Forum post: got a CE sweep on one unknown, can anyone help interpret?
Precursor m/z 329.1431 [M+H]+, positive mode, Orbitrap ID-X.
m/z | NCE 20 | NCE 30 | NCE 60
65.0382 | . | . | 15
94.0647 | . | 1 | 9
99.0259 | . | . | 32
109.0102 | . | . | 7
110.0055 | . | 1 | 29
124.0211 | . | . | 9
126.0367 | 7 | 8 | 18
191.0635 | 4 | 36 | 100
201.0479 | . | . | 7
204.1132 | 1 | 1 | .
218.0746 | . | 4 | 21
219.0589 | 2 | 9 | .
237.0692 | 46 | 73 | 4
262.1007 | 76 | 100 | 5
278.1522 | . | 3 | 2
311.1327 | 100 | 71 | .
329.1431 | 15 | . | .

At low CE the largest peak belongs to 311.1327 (C17H19N4S+); by high CE, 191.0635 (C10H11N2S+) is largest.
1. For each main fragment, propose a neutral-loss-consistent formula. 311.1327 C17H19N4S+, 262.1007 C13H16N3OS+, 218.0746 C11H12N3S+, 191.0635 C10H11N2S+, 126.0367 C6H8NS+, 65.0382 C5H5+
2. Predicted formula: C17H20N4OS
3. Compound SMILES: CC(C)c1sc(-n2cccc2)nc1C(=O)NCCn1cccc1
